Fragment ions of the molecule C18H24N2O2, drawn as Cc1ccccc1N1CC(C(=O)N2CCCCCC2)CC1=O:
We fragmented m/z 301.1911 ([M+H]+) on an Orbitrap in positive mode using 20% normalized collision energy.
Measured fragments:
Intense (30-100%): 120.081 [C8H10N+] 182.117 [C10H16NO2+] 301.191 [C18H25N2O2+] | Moderate (5-30%): 212.082 | Faint (0-5%): 72.081 [C4H10N+] 154.123 [C9H16NO+]
